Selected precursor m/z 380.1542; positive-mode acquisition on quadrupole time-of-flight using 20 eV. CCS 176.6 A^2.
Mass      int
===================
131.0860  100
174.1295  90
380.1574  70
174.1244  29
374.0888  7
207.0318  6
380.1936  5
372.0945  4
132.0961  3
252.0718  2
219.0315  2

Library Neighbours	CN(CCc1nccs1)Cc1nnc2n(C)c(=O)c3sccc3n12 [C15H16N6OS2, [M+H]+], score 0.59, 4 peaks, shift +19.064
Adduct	[M+H]+
Formula	C20H21N5OS
Fragments	131.0860 C10H11+
Smiles	CN(Cc1nnc2n(C)c(=O)c3sccc3n12)C1CCCc2ccccc21
